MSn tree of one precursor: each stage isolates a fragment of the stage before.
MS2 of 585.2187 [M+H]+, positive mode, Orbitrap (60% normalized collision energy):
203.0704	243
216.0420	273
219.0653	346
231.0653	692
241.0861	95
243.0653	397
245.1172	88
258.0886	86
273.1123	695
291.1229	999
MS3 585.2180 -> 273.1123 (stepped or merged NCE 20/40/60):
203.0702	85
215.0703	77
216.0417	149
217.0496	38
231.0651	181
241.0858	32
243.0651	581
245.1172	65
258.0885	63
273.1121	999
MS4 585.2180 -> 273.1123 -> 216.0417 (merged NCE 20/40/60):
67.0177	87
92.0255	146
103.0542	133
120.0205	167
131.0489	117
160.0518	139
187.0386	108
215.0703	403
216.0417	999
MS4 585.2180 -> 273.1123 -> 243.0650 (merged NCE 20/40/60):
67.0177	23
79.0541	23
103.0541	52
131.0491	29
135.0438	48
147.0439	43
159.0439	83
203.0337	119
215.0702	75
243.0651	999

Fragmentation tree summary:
C27H37O14+ -(C11H20O10)-> C16H17O4+ -(C4H9)-> C12H8O4+
C27H37O14+ -(C11H20O10)-> C16H17O4+ -(C2H6)-> C14H11O4+
FORMULA: C27H36O14
SMILES: COc1c2c(cc3oc(C)cc(=O)c13)OC(C(C)(C)OC1OC(COC3OCC(O)(CO)C3O)C(O)C(O)C1O)C2
